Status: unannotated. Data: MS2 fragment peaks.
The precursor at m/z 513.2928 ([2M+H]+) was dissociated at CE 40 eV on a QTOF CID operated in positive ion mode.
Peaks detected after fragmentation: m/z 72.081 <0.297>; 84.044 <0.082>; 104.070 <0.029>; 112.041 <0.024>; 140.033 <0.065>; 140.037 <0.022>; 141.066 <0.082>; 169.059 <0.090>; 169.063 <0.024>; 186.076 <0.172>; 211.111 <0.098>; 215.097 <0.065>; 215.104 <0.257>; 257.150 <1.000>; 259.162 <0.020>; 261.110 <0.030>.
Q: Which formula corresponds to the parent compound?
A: C12H20N2O4
Q: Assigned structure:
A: N(CC(=O)OCC)C(=O)C1CC(=O)N(C(C)C)C1
Q: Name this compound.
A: ethyl 2-{[5-oxo-1-(propan-2-yl)pyrrolidin-3-yl]formamido}acetate
